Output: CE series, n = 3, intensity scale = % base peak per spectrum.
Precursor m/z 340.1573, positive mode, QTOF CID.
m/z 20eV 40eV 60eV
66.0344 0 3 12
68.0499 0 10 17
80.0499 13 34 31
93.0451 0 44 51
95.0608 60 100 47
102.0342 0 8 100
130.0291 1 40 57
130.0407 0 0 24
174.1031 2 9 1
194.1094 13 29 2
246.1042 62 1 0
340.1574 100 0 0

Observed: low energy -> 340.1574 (C18H19FN5O+) base peak; high energy -> 102.0342 (C7H4N+) base peak.
Q: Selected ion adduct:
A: [M+H]+
Q: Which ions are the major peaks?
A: 246.1042 C13H13FN3O+, 194.1094 C10H13FN3+, 130.0291 C8H4NO+, 102.0342 C7H4N+, 95.0608 C5H7N2+, 93.0451 C5H5N2+, 80.0499 C5H6N+, 68.0499 C4H6N+
Q: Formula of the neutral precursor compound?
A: C18H18FN5O
Q: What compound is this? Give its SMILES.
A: N#Cc1cccc(C(=O)NCC2CC(F)CN2Cc2cncnc2)c1
